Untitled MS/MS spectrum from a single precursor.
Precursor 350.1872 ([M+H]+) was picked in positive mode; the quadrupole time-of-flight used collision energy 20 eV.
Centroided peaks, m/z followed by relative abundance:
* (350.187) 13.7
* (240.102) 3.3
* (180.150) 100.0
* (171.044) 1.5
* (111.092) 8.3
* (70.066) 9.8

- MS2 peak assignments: 240.102 C15H14NO2+; 180.150 C10H18N3+; 111.092 C6H11N2+; 70.066 C4H8N+
- Structurally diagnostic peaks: 70.066 = pyrrolinium (proline/pyrrolidine immonium)
- Formula: C21H23N3O2
- Groups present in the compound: amide; phenol; benzene ring; pyrrolidine; pyrazole
- SMILES: Cn1nc(C)c(C2CCCN2C(=O)c2ccc3ccccc3c2O)c1C
